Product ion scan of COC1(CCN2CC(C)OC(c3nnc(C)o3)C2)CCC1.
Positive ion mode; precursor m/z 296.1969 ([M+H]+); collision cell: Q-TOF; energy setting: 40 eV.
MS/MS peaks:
strong (>30%): 111.056 112.076 196.109
medium (5-30%): 84.081
weak (<5%): 81.070 98.060 99.055 127.051 140.071
